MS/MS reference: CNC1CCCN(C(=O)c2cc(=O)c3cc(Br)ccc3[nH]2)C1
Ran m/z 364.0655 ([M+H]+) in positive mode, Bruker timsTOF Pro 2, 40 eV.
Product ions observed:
84.082=399[C5H10N+] 193.962=27[C8H5BrN+] 221.956=999[C9H5BrNO+] 223.971=21[C9H7BrNO+] 239.966=122 249.950=159[C10H5BrNO2+] 262.981=72[C11H8BrN2O+] 267.961=20 278.977=59[C11H8BrN2O2+] 280.993=84[C11H10BrN2O2+] 333.024=231[C15H14BrN2O2+] 346.056=224[C16H17BrN3O+]
Collision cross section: 176.5
